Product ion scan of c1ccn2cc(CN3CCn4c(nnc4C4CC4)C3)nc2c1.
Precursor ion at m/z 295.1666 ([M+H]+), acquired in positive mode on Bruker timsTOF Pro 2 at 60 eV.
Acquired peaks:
68.050 : 40 (C4H6N+)
78.034 : 308
80.050 : 27
95.060 : 41
96.056 : 20 (C4H6N3+)
105.045 : 1000 (C6H5N2+)
107.060 : 54 (C6H7N2+)
108.056 : 29 (C5H6N3+)
109.063 : 52 (C5H7N3+)
110.071 : 32 (C5H8N3+)
122.072 : 117 (C6H8N3+)
131.061 : 680 (C8H7N2+)
133.077 : 74 (C8H9N2+)
135.066 : 55 (C6H7N4+)
136.075 : 26 (C6H8N4+)
136.088 : 113 (C7H10N3+)
145.076 : 30 (C9H9N2+)
149.083 : 190 (C7H9N4+)
163.098 : 118 (C8H11N4+)
164.106 : 72 (C8H12N4+)
CCS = 163.2
